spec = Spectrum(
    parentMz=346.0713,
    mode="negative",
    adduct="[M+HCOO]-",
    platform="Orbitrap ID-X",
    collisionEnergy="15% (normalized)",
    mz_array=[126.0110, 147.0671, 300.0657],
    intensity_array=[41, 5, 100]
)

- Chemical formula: C14H12ClN5O
- Which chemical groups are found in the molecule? urea; benzene ring; aryl chloride
- Structure, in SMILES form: Cn1nnc2cc(NC(=O)Nc3ccc(Cl)cc3)ccc21
